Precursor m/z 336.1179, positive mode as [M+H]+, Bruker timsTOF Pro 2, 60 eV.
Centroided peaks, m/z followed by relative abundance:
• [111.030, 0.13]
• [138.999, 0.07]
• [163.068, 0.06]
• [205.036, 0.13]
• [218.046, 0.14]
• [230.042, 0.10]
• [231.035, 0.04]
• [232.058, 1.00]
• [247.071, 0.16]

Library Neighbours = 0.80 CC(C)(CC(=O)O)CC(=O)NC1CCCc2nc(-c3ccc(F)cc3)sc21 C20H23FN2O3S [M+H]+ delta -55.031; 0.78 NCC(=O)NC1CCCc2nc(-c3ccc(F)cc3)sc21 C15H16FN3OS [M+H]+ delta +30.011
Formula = C16H18FN3O2S
Smiles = NC(CO)C(=O)NC1CCCc2nc(-c3ccc(F)cc3)sc21
